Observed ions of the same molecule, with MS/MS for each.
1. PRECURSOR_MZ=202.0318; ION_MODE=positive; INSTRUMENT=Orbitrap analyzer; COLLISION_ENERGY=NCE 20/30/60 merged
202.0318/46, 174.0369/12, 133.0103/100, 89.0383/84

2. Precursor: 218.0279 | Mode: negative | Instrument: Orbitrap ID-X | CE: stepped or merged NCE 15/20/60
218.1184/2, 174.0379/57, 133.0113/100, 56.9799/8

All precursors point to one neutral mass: 219.0351 from 202.0318 as [M+H-H2O]+, 219.0352 from 218.0279 as [M-H]-.
Formula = C11H9NO2S
Fragments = from the [M+H-H2O]+ precursor, 174.0369 C10H8NS+
Smiles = Cc1nc(-c2ccccc2)c(C(=O)O)s1
